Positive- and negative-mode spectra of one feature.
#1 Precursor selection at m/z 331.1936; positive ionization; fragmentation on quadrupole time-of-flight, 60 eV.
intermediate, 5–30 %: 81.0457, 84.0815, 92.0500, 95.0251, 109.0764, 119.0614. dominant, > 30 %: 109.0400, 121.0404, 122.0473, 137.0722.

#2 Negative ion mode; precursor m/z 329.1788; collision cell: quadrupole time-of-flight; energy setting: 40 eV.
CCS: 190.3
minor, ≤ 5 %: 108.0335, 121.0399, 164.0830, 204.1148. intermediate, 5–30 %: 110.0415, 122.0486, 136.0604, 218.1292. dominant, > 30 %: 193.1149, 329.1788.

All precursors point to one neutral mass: 330.1863 from 331.1936 as [M+H]+; 330.1861 from 329.1788 as [M-H]-.
FORMULA	C18H23FN4O
FRAGMENTS	from the [M+H]+ precursor, 137.0722 C7H9N2O+, 122.0473 C6H6N2O+, 121.0404 C6H5N2O+, 109.0764 C6H9N2+, 92.0500 C6H6N+
NAME	N-(2-fluorophenyl)-1-[5-(propan-2-yl)-1H-pyrazole-4-carbonyl]piperidin-4-amine
SMILES	CC(C)c1[nH]ncc1C(=O)N1CCC(Nc2ccccc2F)CC1
